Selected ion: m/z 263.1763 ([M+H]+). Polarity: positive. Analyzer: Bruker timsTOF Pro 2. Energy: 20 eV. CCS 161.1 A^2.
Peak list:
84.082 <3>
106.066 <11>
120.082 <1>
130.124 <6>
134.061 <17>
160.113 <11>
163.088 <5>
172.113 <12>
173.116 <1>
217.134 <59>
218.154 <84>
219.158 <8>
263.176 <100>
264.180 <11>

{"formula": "C15H22N2O2", "smiles": "NC(=O)C(c1ccccc1)N1CCC(OCC)CC1"}
